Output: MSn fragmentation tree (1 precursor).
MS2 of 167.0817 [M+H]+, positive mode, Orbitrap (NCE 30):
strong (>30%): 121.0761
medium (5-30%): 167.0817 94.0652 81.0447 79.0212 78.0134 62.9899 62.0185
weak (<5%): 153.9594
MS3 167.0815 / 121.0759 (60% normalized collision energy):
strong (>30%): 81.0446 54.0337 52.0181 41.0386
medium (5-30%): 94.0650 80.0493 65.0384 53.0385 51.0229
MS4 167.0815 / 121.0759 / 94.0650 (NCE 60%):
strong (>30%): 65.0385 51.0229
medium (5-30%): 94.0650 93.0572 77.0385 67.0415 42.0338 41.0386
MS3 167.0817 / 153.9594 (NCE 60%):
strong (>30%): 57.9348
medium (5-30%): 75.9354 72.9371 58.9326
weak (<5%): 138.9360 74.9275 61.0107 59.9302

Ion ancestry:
C8H11N2O2+, minus CH2O2 gives C7H9N2+, minus CHN gives C6H8N+
FORMULA	C8H10N2O2
SMILES	O=C(O)Cn1ccc(C2CC2)n1
